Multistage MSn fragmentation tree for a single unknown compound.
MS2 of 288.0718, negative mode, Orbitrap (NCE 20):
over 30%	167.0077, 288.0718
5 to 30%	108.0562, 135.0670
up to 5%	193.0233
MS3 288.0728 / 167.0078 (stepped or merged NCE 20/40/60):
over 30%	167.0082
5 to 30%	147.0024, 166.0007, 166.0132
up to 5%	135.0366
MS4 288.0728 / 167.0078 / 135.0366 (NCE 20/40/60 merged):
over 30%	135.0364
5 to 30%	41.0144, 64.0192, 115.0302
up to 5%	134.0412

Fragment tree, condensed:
C13H11FN5S-, minus C6H7N3 gives C7H4FN2S-, minus S gives C7H4FN2-
adduct: [M-H]-
formula: C13H12FN5S
smiles: n1c(C2CN(c3nc4cccc(F)c4s3)C2)n[nH]c1C
